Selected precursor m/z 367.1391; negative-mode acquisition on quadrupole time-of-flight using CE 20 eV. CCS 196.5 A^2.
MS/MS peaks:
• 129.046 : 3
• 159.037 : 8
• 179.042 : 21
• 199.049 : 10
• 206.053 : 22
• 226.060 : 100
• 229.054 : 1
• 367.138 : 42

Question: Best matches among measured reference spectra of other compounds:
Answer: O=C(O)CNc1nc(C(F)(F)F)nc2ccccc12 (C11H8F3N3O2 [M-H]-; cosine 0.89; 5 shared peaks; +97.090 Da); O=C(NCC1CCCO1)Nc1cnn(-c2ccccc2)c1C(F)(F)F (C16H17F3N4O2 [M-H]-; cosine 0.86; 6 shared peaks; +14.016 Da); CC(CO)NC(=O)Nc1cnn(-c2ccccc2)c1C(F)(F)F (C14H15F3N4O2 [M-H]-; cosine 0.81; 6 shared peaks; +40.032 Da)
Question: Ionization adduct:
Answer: [M-H]-
Question: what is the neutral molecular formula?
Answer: C17H19F3N4O2
Question: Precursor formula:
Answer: C17H18F3N4O2-
Question: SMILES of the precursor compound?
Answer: CC1(C)C(O)CC1NC(=O)Nc1cnn(-c2ccccc2)c1C(F)(F)F
